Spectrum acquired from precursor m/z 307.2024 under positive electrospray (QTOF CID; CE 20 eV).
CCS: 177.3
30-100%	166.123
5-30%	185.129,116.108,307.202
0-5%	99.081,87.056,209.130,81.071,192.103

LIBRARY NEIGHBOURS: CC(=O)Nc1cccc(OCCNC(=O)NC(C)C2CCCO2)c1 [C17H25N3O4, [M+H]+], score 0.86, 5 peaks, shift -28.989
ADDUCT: [M+H]+
NEUTRAL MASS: 306.1943
FORMULA: C17H26N2O3
FRAGMENTS: 185.129 C9H17N2O2+; 166.123 C10H16NO+; 116.108 C6H14NO+; 99.081 C6H11O+; 87.056 C3H7N2O+
SMILES: Cc1cccc(C)c1OCCNC(=O)NC1CCOC(C)C1
